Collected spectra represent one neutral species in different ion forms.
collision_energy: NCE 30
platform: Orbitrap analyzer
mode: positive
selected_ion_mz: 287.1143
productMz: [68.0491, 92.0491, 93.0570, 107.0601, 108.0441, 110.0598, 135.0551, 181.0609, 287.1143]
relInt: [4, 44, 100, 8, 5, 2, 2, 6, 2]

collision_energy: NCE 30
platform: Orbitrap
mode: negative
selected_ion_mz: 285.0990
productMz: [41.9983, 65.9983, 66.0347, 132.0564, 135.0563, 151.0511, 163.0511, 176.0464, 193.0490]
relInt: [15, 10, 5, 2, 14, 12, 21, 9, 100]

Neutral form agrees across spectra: 286.1070 from 287.1143 as [M+H]+, 286.1063 from 285.0990 as [M-H]-.
formula: C14H14N4O3
fragments: from the [M+H]+ precursor, 108.0441 C6H6NO+; 107.0601 C6H7N2+; 93.0570 C6H7N+; 92.0491 C6H6N+
smiles: c1(=O)cc(C(=O)NOCc2cccnc2)nc(C2CC2)[nH]1
